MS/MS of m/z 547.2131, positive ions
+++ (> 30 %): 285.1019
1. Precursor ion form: [2M+Na]+
2. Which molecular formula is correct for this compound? C14H15FN2O2
3. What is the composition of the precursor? C28H30F2N4NaO4+
4. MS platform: Bruker timsTOF Pro 2
5. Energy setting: 40 eV
6. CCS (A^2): 234.7
